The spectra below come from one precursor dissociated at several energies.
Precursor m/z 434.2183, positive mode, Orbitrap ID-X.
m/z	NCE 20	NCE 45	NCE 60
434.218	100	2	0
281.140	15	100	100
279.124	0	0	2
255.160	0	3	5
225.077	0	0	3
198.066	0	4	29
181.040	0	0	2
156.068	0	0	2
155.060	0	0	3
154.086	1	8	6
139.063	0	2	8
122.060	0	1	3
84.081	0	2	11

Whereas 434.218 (C24H28N5O3+) is the most intense fragment under gentle conditions, 281.140 (C16H17N4O+) prevails under harsh ones.
By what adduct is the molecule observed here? [M+H]+. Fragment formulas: 281.140 C16H17N4O+; 198.066 C11H8N3O+; 84.081 C5H10N+. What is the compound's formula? C24H27N5O3. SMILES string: COc1ccc(NC(=O)Nc2cccc(-c3ccc(N4CCCCC4)nn3)c2)c(OC)c1. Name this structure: 3-(2,4-DIMETHOXYPHENYL)-1-{3-[6-(PIPERIDIN-1-YL)PYRIDAZIN-3-YL]PHENYL}UREA.
